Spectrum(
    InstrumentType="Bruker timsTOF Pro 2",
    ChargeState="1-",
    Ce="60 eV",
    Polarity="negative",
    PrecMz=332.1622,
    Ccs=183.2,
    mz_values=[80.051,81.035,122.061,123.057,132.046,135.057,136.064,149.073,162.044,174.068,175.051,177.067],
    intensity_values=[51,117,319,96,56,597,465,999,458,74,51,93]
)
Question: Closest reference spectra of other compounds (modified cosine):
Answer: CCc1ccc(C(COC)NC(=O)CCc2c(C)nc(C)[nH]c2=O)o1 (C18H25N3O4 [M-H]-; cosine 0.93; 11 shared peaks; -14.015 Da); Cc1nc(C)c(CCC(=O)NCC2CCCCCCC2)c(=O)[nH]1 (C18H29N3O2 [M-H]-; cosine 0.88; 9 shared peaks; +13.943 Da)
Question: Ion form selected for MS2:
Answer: [M-H]-
Question: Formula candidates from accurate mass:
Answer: C17H23N3O4 (+1.9 ppm), C18H19N7 (-2.2 ppm), C16H28ClNO4 (-3.6 ppm); 32 CHNOPSFCl formulas within 10 ppm
Question: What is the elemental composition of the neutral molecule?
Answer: C17H23N3O4
Question: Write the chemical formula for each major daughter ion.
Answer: 177.067 C9H9N2O2-; 162.044 C8H6N2O2-; 149.073 C8H9N2O-; 136.064 C7H8N2O-; 135.057 C7H7N2O-; 123.057 C6H7N2O-; 122.061 C7H8NO-; 81.035 C5H5O-
Question: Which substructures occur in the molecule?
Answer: amide; methoxy; furan; pyrimidine
Question: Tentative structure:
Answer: COCC(NC(=O)CCc1c(C)nc(C)[nH]c1=O)c1ccc(C)o1
Question: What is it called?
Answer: 3-(2,4-dimethyl-6-oxo-1,6-dihydropyrimidin-5-yl)-N-[2-methoxy-1-(5-methylfuran-2-yl)ethyl]propanamide
